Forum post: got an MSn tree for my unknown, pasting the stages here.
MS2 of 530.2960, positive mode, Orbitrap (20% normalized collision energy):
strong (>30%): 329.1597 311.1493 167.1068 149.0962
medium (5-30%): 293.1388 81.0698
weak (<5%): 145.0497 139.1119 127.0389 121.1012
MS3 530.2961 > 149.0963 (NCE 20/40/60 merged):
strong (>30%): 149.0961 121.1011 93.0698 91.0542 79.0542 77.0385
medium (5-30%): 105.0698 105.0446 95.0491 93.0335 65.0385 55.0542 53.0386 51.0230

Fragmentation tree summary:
C26H44NO10+ -(C16H31NO9)-> C10H13O+
Which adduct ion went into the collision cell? [M+NH4]+. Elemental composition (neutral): C26H40O10. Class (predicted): Lipids and lipid-like molecules > Saccharolipids. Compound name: Cuniloside B. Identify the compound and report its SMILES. CC(C)(O)C1CC=C(C(=O)OCC2OC(OC(=O)C3=CCC(C(C)(C)O)CC3)C(O)C(O)C2O)CC1.
